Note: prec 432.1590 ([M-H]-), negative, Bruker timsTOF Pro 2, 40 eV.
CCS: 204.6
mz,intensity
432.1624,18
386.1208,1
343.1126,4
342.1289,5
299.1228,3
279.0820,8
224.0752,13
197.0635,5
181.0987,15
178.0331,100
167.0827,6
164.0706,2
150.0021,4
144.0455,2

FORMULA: C21H27N3O5S
SMILES: CCOC(=O)c1c(NC(=O)CN2C(=O)NC3(CCCCC3)C2=O)sc2c1CCCC2
